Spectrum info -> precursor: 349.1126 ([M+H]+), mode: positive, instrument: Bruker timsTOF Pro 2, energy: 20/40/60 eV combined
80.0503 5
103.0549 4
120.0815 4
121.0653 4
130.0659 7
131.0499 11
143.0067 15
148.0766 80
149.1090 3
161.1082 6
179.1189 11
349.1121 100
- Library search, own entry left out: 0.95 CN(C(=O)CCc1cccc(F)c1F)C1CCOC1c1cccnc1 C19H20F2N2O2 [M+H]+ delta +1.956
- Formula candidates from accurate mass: C10H16F4N4O5 (-1.0 ppm), C18H18ClFN2O2 (+3.6 ppm), C12H19F3O8 (+6.1 ppm), C10H16N6O8 (+6.8 ppm); 98 CHNOPSFCl formulas within 10 ppm
- Which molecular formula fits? C18H18ClFN2O2
- Resolved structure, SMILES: CN(C(=O)Cc1c(F)cccc1Cl)C1CCOC1c1cccnc1
